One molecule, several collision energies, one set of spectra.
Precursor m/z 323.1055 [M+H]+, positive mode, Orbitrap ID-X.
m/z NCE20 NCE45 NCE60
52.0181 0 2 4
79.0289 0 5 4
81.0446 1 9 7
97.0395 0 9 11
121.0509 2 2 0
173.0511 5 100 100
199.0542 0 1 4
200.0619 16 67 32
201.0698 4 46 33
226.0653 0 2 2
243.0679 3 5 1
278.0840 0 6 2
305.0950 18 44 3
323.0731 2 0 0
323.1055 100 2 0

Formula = C16H11FN6O
Smiles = O=C(NNc1nc2cc(F)ccc2n2cccc12)c1cnccn1
